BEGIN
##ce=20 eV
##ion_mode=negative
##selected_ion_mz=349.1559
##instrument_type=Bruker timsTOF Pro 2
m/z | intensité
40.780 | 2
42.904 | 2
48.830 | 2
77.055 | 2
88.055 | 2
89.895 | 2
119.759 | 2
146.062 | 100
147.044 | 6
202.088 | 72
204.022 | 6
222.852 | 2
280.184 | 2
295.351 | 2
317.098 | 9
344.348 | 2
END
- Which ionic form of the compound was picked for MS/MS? [M-H]-
- Possible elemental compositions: C21H22N2O3 (+0.4 ppm), C16H23ClN6O (+2.8 ppm), C11H23FN8O2S (-4.8 ppm), C11H25F3N4O3S (+9.2 ppm), C18H26N2O3S (-9.2 ppm); 56 CHNOPSFCl formulas within 10 ppm
- Elemental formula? C21H22N2O3
- Propose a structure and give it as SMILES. O=C(CCN1C(=O)CCc2ccccc21)NC1c2ccccc2CC1O
